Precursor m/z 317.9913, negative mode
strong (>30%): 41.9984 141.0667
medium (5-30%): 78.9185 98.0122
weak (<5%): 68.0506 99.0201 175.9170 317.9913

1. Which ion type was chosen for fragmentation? [M-H]-
2. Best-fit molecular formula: C10H14BrN3O2S
3. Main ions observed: 141.0667 C6H9N2O2-; 98.0122 C3H2N2O2-; 78.9185 Br-; 41.9984 CNO-
4. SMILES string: CC(C)C(NC(=O)Nc1cscc1Br)C(N)=O
5. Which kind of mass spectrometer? Orbitrap ID-X, MSn scans merged into one pseudo-MS2
6. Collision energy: merged NCE 15/20/40/60
